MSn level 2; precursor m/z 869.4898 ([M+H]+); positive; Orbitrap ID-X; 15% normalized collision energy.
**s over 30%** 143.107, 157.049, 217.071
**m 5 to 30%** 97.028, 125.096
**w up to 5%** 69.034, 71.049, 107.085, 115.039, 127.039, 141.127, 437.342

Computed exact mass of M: 868.4820
Precursor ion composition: C45H73O16+
Which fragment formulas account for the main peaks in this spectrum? 217.071 C9H13O6+; 157.049 C7H9O4+; 143.107 C8H15O2+
Interpret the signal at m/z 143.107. C8H15O2+
What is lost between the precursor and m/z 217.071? C36H60O10
Determine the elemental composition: C45H72O16
rdbe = 10
Likely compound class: Steroids and steroid derivatives / Steroidal glycosides
Which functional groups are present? ester; alcohol; glycoside; steroid-type tetracycle
Putative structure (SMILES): CC1(C)C(OC2OCC(O)C(OC(C)=O)C2OC(C)=O)CCC23CC24CCC2(C)C(C5(C)CCC(C(C)(C)O)O5)C(O)CC2(C)C4CC(OC2OC(CO)C(O)C(O)C2O)C13
Any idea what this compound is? Astragaloside I
Detected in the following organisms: Astragalus mongholicus, Astragalus membranaceus and 19 more
